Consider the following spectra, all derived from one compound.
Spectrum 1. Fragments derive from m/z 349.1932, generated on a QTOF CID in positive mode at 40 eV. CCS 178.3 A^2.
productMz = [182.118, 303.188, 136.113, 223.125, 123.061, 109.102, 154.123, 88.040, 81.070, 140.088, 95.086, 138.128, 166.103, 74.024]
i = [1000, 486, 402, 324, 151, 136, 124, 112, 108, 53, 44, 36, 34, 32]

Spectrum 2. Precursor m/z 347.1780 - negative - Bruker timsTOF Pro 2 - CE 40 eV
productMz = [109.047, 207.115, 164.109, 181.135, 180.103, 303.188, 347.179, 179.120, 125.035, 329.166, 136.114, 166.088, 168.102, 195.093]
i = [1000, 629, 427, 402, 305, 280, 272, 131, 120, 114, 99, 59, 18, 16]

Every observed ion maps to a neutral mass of 348.1859 from 349.1932 as [M+H]+; 348.1853 from 347.1780 as [M-H]-.
From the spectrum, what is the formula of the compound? C19H25FN2O3. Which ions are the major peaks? from the [M-H]- precursor, 303.188 C18H24FN2O-; 181.135 C10H17N2O-; 180.103 C10H14NO2-; 125.035 C5H5N2O2-; 109.047 C7H6F-. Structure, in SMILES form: O=C(CN1C(C(=O)O)CC2CCCCC21)NCCc1ccc(F)cc1. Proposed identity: 1-({[2-(4-fluorophenyl)ethyl]carbamoyl}methyl)-octahydro-1H-indole-2-carboxylic acid.
